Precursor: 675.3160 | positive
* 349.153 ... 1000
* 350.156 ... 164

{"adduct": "[2M+Na]+", "formula": "C19H22N2O3", "instrument": "Bruker timsTOF Pro 2", "collision_energy": "40 eV", "ccs": "266.2"}
